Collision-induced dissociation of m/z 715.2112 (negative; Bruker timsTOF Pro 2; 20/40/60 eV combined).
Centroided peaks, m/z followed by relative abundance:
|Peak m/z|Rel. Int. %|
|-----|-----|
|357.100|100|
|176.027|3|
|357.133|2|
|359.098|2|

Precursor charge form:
[2M-H]-
Neutral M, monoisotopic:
358.1084
Neutral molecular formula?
C19H19ClN2O3
What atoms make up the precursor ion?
C38H37Cl2N4O6-
Name:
2-(6-chloro-2-methylquinoline-8-carbonyl)-2-azabicyclo[2.2.2]octane-6-carboxylic acid
Molecular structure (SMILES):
Cc1ccc2cc(Cl)cc(C(=O)N3CC4CCC3C(C(=O)O)C4)c2n1
